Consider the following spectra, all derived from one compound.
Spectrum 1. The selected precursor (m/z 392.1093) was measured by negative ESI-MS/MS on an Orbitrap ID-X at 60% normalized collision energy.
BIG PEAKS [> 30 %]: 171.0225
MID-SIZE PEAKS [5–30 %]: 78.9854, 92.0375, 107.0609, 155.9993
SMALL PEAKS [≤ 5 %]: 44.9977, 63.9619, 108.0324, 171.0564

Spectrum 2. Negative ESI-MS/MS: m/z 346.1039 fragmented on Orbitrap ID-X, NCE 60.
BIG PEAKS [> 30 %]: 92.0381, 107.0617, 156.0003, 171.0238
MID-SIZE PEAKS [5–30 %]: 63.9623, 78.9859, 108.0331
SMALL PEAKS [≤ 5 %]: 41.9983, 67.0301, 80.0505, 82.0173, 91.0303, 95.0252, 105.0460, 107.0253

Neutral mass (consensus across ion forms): 347.1111 from 392.1093 as [M+HCOO]-; 347.1112 from 346.1039 as [M-H]-
1. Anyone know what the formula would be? C14H19F2N3O3S
2. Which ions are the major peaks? from the [M-H]- precursor, 107.0617 C6H7N2-; 92.0381 C5H4N2-; 78.9859 CH3O2S-; 63.9623 O2S-
3. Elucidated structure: CS(=O)(=O)c1ccnc(NC(=O)NCCC2CCC(F)(F)C2)c1
